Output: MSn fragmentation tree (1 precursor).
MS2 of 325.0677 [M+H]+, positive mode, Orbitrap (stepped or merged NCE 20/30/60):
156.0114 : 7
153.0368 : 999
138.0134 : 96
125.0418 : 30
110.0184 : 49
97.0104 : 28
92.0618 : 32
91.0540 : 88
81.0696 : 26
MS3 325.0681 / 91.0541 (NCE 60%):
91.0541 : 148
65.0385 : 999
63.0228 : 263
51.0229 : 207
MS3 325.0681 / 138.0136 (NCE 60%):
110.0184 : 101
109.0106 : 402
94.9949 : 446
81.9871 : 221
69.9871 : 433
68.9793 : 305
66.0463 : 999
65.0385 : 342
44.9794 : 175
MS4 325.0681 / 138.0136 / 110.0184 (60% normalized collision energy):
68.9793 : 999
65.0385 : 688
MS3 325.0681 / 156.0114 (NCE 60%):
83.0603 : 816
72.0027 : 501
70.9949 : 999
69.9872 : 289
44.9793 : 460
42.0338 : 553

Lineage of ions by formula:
C14H17N2O3S2+, minus C7H11N2O2S gives C7H6OS+, minus CO gives C6H6S+
C14H17N2O3S2+, minus C8H11NOS gives C6H6NO2S+
{"formula": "C14H16N2O3S2", "smiles": "CCc1sc(C(=O)NCc2nc(C)c(C(=O)O)s2)cc1C"}
